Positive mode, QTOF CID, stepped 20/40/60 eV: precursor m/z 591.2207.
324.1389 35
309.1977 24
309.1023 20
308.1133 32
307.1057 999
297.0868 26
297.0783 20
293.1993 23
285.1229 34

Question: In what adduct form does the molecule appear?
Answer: [2M+Na]+
Question: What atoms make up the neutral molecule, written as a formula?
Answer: C16H16N2O3
Question: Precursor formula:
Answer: C32H32N4NaO6+
Question: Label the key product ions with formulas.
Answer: 307.1057 C16H16N2NaO3+
